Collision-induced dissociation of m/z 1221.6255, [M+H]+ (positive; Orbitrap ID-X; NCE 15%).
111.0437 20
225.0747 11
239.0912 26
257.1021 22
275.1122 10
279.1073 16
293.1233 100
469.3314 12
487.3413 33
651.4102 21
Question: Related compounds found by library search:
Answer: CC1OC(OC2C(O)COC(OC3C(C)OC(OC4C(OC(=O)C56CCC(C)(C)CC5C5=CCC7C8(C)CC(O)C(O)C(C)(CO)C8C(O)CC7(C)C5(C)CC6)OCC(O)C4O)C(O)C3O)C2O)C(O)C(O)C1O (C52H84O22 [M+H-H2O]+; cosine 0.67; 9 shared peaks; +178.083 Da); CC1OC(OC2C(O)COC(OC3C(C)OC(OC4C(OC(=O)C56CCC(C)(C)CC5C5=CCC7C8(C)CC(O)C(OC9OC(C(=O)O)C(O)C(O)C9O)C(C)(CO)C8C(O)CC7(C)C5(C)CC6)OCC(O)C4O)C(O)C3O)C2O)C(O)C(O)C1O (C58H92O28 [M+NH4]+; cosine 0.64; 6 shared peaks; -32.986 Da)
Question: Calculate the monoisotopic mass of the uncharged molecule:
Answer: 1220.6190
Question: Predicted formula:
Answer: C59H96O26
Question: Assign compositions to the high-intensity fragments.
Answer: 651.4102 C36H59O10+; 293.1233 C12H21O8+; 279.1073 C11H19O8+; 275.1122 C12H19O7+; 257.1021 C12H17O6+; 239.0912 C12H15O5+; 225.0747 C11H13O5+; 111.0437 C6H7O2+
Question: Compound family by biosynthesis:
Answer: Terpenoids > Triterpenoids > Oleanane triterpenoids
Question: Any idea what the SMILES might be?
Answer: CC1OC(OC2C(O)COC(OC3C(C)OC(OC4C(OC(=O)C56CCC(C)(C)CC5C5=CCC7C8(C)CC(O)C(OC9OC(C)C(O)C(O)C9O)C(C)(CO)C8CCC7(C)C5(C)CC6O)OC(C)C(O)C4O)C(O)C3O)C2O)C(O)C(O)C1O
